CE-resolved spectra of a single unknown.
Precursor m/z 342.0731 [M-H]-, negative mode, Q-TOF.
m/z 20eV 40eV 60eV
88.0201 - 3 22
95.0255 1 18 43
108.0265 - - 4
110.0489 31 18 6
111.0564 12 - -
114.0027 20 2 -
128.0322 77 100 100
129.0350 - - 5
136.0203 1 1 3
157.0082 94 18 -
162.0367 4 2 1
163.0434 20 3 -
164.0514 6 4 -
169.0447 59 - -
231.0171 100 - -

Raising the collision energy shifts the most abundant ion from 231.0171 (C9H7F2NO2S-) to 128.0322 (C6H4F2N-).
FORMULA	C14H15F2N3O3S
SMILES	CCc1noc(CS(=O)C(C)C(=O)Nc2c(F)cccc2F)n1
